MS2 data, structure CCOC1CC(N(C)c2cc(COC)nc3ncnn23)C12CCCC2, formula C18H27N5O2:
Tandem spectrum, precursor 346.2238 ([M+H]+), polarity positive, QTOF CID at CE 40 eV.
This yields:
strong (>30%): 194.1041 79.0545
medium (5-30%): 162.0779 107.0862 97.1021 91.0549 81.0700 77.0387 68.0498
weak (<5%): 125.0965 105.0704 85.0648 67.0548
CCS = 184.9
